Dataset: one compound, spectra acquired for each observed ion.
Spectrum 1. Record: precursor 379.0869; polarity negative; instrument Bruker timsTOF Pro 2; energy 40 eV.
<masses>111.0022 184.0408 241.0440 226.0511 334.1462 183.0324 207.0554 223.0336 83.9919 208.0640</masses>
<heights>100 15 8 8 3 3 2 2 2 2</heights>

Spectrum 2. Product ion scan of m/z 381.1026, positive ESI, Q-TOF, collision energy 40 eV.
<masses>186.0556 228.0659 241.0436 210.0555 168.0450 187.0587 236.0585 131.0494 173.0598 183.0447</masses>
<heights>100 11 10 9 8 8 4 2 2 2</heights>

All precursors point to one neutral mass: 380.0942 from 379.0869 as [M-H]-, 380.0953 from 381.1026 as [M+H]+.
1. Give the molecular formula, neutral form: C19H16N4O3S
2. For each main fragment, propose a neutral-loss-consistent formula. from the [M+H]+ precursor, 241.0436 C13H9N2OS+, 236.0585 C14H8N2O2+
3. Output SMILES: Cc1noc(C)c1NC(=O)c1oc2ccccc2c1CSc1ncccn1
4. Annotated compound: N-(3,5-dimethyl-1,2-oxazol-4-yl)-3-[(pyrimidin-2-ylsulfanyl)methyl]-1-benzofuran-2-carboxamide
